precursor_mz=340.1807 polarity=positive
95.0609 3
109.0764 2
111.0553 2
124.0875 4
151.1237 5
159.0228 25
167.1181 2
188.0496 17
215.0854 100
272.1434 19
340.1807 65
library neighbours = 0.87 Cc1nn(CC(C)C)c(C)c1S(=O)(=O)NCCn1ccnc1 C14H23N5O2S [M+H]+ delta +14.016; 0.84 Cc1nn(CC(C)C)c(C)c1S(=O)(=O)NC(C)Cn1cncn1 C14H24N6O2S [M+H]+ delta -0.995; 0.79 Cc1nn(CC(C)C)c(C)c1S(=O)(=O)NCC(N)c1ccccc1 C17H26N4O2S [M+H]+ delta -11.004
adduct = [M+H]+
neutral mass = 339.1729
formula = C15H25N5O2S
fragments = 272.1434 C12H22N3O2S+; 215.0854 C9H15N2O2S+; 151.1237 C9H15N2+; 124.0875 C6H10N3+
rdbe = 6
smiles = Cc1nn(CC(C)C)c(C)c1S(=O)(=O)N(C)CCn1cccn1
instrument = Bruker timsTOF Pro 2
collision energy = stepped 20/40/60 eV
ccs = 179.6
